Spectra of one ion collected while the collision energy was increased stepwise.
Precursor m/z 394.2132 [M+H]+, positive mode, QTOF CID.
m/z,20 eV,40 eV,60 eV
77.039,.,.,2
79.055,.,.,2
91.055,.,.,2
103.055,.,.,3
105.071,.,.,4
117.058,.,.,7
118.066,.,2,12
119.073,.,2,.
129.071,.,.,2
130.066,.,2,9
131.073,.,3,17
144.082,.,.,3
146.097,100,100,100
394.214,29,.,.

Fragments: 146.097 C10H12N+; 131.073 C9H9N+; 118.066 C8H8N+
Formula: C23H27N3O3
Smiles: Cc1c(NC(=O)C(C)N2CCc3ccccc32)cccc1C(=O)N1CCOCC1
